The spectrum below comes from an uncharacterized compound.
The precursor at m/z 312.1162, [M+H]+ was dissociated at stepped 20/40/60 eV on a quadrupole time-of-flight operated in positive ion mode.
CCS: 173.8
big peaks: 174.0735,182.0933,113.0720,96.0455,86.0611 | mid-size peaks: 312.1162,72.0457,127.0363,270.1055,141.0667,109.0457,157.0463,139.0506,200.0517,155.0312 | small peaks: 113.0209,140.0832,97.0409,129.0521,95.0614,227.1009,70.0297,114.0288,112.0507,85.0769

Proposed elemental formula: C14H15F2N3O3. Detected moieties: urea; benzene ring; aryl fluoride. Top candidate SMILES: Cc1noc(C)c1NC(=O)NCCOc1ccc(F)c(F)c1.
